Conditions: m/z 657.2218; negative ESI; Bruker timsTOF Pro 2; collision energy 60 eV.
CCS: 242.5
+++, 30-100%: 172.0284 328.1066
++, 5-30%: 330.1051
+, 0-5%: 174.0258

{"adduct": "[2M-H]-", "neutral_mass": "329.1142", "precursor_ion": "C28H39Cl2N6O8-", "fragments": "328.1066 C14H19ClN3O4-, 172.0284 C6H7ClN3O-", "formula": "C14H20ClN3O4", "rdbe": "6", "groups": "carboxylic acid; amide; pyrazole; aryl chloride", "smiles": "Cc1c(Cl)c(C(=O)NCC(C(=O)O)C2CCOCC2)nn1C"}
